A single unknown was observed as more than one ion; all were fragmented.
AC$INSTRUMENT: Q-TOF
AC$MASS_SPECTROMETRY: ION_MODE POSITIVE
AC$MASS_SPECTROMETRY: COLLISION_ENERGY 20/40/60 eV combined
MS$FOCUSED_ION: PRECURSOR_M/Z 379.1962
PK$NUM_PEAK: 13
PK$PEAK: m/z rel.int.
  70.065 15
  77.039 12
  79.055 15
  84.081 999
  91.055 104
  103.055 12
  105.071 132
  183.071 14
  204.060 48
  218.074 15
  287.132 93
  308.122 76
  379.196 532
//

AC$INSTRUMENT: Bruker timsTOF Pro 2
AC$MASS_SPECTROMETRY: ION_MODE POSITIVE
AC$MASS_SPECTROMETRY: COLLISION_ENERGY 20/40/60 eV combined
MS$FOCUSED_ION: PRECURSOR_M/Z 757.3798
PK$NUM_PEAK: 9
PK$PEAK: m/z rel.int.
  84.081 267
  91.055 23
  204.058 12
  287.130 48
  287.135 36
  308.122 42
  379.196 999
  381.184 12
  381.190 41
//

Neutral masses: 378.1889 from 379.1962 as [M+H]+, 378.1863 from 757.3798 as [2M+H]+.
1. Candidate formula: C22H26N4S
2. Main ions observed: from the [2M+H]+ precursor, 379.196 C22H27N4S+, 308.122 C18H18N3S+, 84.081 C5H10N+
3. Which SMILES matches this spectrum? C(Cc1ccccc1)Sc1nnc(CN2CCCC2)n1Cc1ccccc1
